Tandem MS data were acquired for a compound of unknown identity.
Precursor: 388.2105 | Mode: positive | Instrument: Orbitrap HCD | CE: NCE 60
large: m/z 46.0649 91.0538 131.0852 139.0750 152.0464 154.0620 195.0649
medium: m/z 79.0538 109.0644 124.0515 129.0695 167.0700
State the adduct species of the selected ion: [M+H]+. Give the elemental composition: C22H29NO5. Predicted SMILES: CCC(COC(=O)c1cc(OC)c(OC)c(OC)c1)(c1ccccc1)N(C)C.
